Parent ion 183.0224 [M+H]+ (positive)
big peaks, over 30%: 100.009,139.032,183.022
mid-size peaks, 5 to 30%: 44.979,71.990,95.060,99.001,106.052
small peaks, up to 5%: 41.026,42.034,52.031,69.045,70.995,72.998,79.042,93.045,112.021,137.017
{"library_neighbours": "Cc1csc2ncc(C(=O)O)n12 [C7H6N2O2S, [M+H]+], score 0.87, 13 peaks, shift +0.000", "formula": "C7H6N2O2S", "fragments": "139.032 C6H7N2S+", "smiles": "Cc1c(C(=O)O)sc2nccn12", "instrument": "Orbitrap ID-X, MSn scans merged into one pseudo-MS2", "collision_energy": "stepped or merged NCE 20/40/45/60"}
